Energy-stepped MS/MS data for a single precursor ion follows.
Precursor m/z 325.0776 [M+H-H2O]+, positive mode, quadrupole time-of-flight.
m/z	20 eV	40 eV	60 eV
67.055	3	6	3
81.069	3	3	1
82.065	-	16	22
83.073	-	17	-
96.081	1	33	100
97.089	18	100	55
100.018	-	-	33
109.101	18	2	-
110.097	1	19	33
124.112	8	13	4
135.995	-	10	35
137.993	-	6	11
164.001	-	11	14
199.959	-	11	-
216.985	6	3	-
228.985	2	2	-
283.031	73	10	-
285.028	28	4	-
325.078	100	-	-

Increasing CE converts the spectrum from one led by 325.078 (C15H18ClN2O2S+) to one led by 96.081 (C6H10N+).
Question: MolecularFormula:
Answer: C15H19ClN2O3S
Question: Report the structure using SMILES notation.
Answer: CCC(O)C1CCCCN1S(=O)(=O)c1cc(Cl)ccc1C#N
